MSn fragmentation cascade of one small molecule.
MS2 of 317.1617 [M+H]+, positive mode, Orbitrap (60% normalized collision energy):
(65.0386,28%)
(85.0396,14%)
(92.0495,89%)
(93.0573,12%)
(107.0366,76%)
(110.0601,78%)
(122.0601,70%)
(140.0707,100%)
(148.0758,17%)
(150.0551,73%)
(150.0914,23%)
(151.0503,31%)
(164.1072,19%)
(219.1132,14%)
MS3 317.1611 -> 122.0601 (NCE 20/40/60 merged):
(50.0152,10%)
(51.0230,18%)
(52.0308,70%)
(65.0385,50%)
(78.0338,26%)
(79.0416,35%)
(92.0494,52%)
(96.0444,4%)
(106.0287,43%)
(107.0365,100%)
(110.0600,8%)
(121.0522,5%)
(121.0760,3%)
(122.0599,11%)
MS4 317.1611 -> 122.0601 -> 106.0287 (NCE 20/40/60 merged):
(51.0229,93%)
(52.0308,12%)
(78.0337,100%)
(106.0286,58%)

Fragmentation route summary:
C16H21N4O3+ -(C9H13N3O2)-> C7H8NO+ -(CH4)-> C6H4NO+
FORMULA	C16H20N4O3
SMILES	COc1cncc(C(=O)NC2CCCC2Oc2cn[nH]c2)c1C
